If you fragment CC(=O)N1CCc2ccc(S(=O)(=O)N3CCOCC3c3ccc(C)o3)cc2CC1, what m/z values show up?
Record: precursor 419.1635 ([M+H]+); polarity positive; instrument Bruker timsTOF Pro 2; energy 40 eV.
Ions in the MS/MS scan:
strong, over 30% at m/z 136.0762 [C8H10NO+]; 167.0946 [C9H13NO2+].
medium, 5 to 30% at m/z 162.0924 [C10H12NO+]; 188.1075 [C12H14NO+]; 204.1029; 295.1119 [C14H19N2O3S+].
weak, up to 5% at m/z 94.0654 [C6H8N+]; 125.0612 [C7H9O2+]; 146.0969 [C10H12N+]; 166.0873 [C9H12NO2+]; 173.0845 [C11H11NO+].
